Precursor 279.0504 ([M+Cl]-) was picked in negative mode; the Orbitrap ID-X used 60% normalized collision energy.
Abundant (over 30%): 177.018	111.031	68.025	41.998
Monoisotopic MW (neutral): 244.0808. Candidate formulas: C7H18FN2O2PS (-0.3 ppm), C14H10F2N2 (-0.8 ppm), C8H12N4O5 (+0.9 ppm), C6H14F2N4O2S (+1.8 ppm), C9H8N8O (-4.5 ppm); 8 CHNOPSFCl formulas within 5 ppm. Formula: C8H12N4O5. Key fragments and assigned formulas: 111.031 C3H3N4O-; 41.998 CNO-. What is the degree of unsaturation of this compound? 5. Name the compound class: Nucleosides, nucleotides, and analogues > Triazole ribonucleosides and ribonucleotides. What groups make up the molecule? amide, alcohol. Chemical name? ribavirin. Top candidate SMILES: NC(=O)c1ncn(C2OC(CO)C(O)C2O)n1.
